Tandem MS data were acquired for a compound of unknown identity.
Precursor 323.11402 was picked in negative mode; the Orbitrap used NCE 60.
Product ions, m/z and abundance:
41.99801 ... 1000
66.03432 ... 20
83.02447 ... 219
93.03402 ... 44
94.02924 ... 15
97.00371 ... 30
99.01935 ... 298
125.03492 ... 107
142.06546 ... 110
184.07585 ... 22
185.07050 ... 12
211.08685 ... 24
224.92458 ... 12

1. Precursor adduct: [M-H]-
2. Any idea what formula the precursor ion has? C17H15N4O3-
3. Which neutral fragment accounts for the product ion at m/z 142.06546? C7H7N3O3
4. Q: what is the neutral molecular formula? C17H16N4O3
5. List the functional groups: amide, imide, urea, benzene ring
6. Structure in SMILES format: C1(N2C(=O)CNC2=O)CN(C(=O)c2ccc(-n3cccc3)cc2)C1
